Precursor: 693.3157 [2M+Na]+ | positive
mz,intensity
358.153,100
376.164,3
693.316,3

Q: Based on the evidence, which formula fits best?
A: C20H21N3O2
Q: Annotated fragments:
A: 358.153 C20H21N3NaO2+
Q: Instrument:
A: Bruker timsTOF Pro 2
Q: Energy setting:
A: 20/40/60 eV combined
Q: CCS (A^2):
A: 250.6
